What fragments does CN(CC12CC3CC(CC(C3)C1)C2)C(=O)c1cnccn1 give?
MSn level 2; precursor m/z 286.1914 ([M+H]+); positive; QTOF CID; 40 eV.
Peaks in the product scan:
ions:
  67.054: 70
  69.070: 20
  77.039: 72
  79.054: 160  # C6H7+
  81.070: 266  # C6H9+
  83.086: 27  # C6H11+
  91.055: 111
  93.070: 520  # C7H9+
  95.086: 58  # C7H11+
  105.069: 25
  107.086: 414  # C8H11+
  121.102: 189  # C9H13+
  149.133: 1000  # C11H17+
CCS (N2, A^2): 168.1
